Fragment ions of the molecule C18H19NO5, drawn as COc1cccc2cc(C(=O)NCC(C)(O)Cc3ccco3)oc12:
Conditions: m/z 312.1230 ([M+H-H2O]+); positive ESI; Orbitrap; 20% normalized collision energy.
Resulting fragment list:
[81.0331] 11 (C5H5O+), [93.0695] 5 (C7H9+), [121.0645] 100 (C8H9O+), [175.0389] 28 (C10H7O3+), [204.0655] 8 (C11H10NO3+), [244.0973] 4 (C14H14NO3+), [312.1239] 10 (C18H18NO4+)
